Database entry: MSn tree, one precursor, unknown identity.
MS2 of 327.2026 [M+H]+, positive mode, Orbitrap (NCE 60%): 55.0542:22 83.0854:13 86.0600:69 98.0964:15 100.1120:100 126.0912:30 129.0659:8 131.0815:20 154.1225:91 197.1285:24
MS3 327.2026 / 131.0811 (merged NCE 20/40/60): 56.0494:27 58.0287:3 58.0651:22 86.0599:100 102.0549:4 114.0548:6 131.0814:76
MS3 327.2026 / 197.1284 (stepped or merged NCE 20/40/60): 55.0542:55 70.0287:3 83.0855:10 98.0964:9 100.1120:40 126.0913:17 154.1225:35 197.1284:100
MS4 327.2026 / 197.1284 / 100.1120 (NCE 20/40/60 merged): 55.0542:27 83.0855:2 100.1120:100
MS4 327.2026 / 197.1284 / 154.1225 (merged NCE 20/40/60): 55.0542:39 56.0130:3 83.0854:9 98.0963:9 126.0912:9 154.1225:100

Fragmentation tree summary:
C15H27N4O4+, minus C10H16N2O2 gives C5H11N2O2+
C15H27N4O4+, minus C5H10N2O2 gives C10H17N2O2+, minus C4H3NO2 gives C6H14N+
C15H27N4O4+, minus C5H10N2O2 gives C10H17N2O2+, minus CHNO gives C9H16NO+
1. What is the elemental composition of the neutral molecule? C15H26N4O4
2. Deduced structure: NC(=O)C1CN(C(=O)NCCC(=O)N2CCCCCC2)CCO1
